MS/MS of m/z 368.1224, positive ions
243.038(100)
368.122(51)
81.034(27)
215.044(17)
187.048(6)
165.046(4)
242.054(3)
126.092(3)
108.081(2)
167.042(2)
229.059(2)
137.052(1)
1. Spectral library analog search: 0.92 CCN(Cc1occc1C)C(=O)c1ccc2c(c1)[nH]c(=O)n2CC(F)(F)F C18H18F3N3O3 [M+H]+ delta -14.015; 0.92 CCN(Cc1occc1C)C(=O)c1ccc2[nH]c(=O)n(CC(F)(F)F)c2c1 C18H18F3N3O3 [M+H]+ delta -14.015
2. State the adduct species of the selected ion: [M+H]+
3. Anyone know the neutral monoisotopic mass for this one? 367.1144
4. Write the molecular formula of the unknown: C17H16F3N3O3
5. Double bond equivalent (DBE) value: 10
6. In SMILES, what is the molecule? CCN(Cc1ccoc1)C(=O)c1ccc2[nH]c(=O)n(CC(F)(F)F)c2c1
7. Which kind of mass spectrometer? Bruker timsTOF Pro 2
8. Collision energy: stepped 20/40/60 eV
9. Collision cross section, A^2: 181.3
